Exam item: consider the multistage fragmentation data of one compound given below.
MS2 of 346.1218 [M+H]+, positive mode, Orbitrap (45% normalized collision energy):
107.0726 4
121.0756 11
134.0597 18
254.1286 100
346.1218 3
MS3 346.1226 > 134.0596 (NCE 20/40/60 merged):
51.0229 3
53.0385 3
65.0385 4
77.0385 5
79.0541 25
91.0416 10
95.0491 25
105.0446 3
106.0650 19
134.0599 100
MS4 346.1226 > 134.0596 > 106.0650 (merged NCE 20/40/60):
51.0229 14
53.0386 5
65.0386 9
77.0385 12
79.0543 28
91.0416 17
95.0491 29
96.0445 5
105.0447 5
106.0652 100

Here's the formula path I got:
C17H20N3O3S+ -(C9H12N2O2S)-> C8H8NO+ -(CO)-> C7H8N+
FORMULA	C17H19N3O3S
SMILES	Cc1ccc(CC(=O)Nc2cccc(N3CCCS3(=O)=O)c2)cn1
